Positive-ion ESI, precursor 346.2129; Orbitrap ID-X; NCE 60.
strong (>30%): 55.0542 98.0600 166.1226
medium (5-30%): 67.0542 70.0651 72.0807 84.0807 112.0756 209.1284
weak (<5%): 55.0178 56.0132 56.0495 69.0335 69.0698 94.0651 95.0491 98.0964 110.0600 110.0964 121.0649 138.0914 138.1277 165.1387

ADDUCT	[M+H]+
FORMULA	C19H27N3O3
SMILES	O=C(NCCc1cccc(O)c1)N1CCC(C(=O)N2CCCC2)CC1
